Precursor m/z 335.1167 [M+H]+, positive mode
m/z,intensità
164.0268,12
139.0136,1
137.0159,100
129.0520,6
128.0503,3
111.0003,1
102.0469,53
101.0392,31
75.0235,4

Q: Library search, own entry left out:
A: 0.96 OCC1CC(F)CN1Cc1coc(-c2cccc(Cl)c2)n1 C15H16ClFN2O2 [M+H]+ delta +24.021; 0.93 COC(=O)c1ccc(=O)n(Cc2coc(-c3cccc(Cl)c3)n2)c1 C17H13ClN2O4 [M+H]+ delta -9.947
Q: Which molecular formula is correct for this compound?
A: C17H19ClN2O3
Q: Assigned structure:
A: c1cc(Cl)cc(-c2nc(CN3C(C)CCCC3C(=O)O)co2)c1
Q: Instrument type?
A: Bruker timsTOF Pro 2
Q: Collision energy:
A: 60 eV
Q: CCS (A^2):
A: 179.6
